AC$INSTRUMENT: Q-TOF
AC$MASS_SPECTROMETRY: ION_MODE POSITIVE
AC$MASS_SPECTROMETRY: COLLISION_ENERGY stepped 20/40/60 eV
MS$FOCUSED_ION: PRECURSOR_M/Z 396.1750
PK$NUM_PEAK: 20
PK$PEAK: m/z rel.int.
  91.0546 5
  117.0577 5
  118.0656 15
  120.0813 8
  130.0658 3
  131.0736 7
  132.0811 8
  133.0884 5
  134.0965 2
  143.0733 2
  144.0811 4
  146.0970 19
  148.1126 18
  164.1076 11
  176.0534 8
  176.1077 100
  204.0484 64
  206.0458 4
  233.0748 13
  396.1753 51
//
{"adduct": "[M+H]+", "formula": "C22H25N3O2S", "smiles": "Cc1cc(C)c2c(C)c(C(=O)NCc3ccccc3N3CCOCC3)sc2n1"}
